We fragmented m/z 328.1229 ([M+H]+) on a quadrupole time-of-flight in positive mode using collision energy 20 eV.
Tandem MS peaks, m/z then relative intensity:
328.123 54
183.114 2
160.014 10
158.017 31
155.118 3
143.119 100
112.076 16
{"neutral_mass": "327.1150", "formula": "C15H19ClFN3O2", "groups": "amide; aniline nitrogen; benzene ring; piperidine; aryl fluoride; aryl chloride", "smiles": "CNC(=O)C1CCN(C(=O)CNc2c(F)cccc2Cl)CC1"}
